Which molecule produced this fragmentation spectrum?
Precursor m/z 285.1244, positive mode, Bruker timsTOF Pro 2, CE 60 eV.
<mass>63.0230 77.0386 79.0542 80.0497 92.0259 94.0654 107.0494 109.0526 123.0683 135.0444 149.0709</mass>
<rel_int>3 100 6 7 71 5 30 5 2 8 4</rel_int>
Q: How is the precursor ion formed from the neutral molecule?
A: [M+H]+
Q: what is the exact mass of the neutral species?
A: 284.1161
Q: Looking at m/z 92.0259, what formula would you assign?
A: C6H4O+
Q: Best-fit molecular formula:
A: C16H16N2O3
Q: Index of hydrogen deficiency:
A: 10
Q: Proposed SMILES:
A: COc1cccc(C(=O)N2CCOc3ncc(C)cc32)c1
Q: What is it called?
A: 1-(3-methoxybenzoyl)-7-methyl-1H,2H,3H-pyrido[2,3-b][1,4]oxazine
